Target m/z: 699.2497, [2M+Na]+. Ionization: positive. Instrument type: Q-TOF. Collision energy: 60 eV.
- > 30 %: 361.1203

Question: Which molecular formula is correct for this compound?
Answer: C16H22N2O4S
